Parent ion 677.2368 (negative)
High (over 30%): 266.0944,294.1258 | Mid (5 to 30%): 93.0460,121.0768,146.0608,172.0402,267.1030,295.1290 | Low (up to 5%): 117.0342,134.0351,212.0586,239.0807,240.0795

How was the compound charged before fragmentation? [2M-H]-. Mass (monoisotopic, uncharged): 339.1219. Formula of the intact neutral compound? C18H17N3O4. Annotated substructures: carboxylic acid, amide, benzene ring, furan, pyrazole. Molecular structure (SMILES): O=C(NCc1c(C(=O)O)oc2ccccc12)c1cnn(C2CCC2)c1. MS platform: Bruker timsTOF Pro 2. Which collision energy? 60 eV. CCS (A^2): 245.5.
